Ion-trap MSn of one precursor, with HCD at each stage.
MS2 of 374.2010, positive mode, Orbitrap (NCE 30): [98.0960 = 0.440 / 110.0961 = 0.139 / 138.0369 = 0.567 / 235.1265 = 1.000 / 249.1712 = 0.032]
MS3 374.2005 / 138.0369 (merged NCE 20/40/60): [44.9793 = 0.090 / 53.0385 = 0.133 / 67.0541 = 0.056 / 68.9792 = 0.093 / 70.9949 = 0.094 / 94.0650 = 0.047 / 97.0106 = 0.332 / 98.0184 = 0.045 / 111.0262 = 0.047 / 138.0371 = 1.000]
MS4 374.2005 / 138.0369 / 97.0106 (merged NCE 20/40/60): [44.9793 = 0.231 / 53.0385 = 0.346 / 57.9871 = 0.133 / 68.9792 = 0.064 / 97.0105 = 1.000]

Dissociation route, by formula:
C19H28N5OS+, minus C12H20N4O gives C7H8NS+, minus C2H3N gives C5H5S+
Question: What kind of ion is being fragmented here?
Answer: [M+H]+
Question: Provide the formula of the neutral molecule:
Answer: C19H27N5OS
Question: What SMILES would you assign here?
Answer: COc1nccnc1N(C)CC1CCN(Cc2nc3c(s2)CCC3)CC1
